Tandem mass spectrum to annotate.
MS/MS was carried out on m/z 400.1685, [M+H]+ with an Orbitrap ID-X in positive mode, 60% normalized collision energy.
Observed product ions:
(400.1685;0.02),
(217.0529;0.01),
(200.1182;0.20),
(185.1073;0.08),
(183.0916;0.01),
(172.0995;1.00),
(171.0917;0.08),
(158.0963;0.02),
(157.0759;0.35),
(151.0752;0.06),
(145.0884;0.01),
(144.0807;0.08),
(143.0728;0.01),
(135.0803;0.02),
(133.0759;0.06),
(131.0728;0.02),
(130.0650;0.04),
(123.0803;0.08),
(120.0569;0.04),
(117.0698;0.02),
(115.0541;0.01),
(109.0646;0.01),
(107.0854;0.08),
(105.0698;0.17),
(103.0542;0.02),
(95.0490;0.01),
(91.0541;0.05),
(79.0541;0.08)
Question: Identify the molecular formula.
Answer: C21H25N3O3S
Question: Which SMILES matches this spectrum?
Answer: COc1cc(C)c(C)cc1S(=O)(=O)NCCc1ccc(-c2ccnn2C)cc1
